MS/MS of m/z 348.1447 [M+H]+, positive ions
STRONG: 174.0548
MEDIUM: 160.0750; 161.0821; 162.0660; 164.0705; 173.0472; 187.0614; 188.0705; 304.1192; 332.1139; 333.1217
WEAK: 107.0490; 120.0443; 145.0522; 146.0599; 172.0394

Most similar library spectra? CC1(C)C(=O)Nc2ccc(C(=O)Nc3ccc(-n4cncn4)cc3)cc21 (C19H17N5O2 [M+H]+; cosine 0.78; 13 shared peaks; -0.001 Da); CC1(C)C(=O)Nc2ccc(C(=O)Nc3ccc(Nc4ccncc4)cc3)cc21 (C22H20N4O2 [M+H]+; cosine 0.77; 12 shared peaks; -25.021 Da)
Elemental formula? C19H17N5O2
Ion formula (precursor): C19H18N5O2+
Translate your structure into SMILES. c1cc(NC(=O)c2ccc3c(c2)C(C)(C)C(=O)N3)ccc1-n1cnnc1
Which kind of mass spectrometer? Orbitrap ID-X
Which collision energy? NCE 60%
